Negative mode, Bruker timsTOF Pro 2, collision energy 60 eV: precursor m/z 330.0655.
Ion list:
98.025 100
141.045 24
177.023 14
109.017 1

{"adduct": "[M-H]-", "candidate_formulas": "C9H14ClN9OS (-0.8 ppm), C16H14ClN3O3 (+1.2 ppm), C12H18ClF3NO2P (+3.6 ppm), C13H21Cl2F2NS (-3.6 ppm), C11H23Cl2N3S2 (+5.2 ppm); 75 CHNOPSFCl formulas within 10 ppm", "formula": "C16H14ClN3O3", "fragments": "177.023 C9H6ClN2-; 141.045 C9H5N2-; 98.025 C4H4NO2-", "smiles": "CC(C(=O)Nc1cc(Cl)c2ccccc2n1)N1C(=O)CCC1=O"}
